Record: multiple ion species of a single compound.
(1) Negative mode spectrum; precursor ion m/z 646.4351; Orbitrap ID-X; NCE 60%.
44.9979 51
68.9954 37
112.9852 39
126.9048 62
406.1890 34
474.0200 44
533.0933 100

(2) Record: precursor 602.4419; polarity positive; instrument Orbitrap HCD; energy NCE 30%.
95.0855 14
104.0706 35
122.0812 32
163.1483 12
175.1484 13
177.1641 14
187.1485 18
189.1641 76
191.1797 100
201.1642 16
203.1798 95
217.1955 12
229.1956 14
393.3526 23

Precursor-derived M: 601.4369 from 646.4351 as [M+HCOO]-; 601.4346 from 602.4419 as [M+H]+.
1. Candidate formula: C36H59NO6
2. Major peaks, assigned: from the [M+H]+ precursor, 203.1798 C15H23+, 191.1797 C14H23+, 189.1641 C14H21+, 122.0812 C4H12NO3+, 104.0706 C4H10NO2+
3. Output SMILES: C=C(C)C1CCC2(C(=O)OCC(N)(CO)CO)CCC3(C)C(CCC4C5(C)CCC(OC(C)=O)C(C)(C)C5CCC43C)C12
